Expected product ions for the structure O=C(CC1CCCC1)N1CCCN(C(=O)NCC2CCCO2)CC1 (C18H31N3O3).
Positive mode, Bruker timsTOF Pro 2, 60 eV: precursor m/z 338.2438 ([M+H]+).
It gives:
Strong (30-100%): m/z 83.0855 101.1075 127.0870
Medium (5-30%): m/z 73.0758 84.0814 98.0835 99.0553 99.0918
CCS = 179.5
